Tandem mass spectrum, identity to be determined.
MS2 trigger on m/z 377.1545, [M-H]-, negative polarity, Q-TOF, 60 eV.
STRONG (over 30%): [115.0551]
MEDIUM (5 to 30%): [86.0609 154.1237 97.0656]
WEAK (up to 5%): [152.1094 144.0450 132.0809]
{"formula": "C19H26N2O4S", "smiles": "CC(C)C(=O)N1CCC(C(=O)NC2CS(=O)(=O)Cc3ccccc32)CC1", "name": "N-(2,2-dioxo-3,4-dihydro-1H-2lambda6-benzothiopyran-4-yl)-1-(2-methylpropanoyl)piperidine-4-carboxamide"}
